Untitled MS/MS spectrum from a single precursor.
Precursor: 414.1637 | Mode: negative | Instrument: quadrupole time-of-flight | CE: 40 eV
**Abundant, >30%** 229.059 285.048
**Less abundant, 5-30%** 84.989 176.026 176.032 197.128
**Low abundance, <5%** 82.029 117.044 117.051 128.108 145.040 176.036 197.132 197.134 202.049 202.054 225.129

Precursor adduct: [M-H]-. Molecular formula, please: C19H24F3N3O4. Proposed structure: c1cc(OC(F)(F)F)cc(N2CCC(NC(=O)N3CC(C)OC(CC)C3)C2=O)c1. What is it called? 2-ethyl-6-methyl-N-{2-oxo-1-[3-(trifluoromethoxy)phenyl]pyrrolidin-3-yl}morpholine-4-carboxamide.
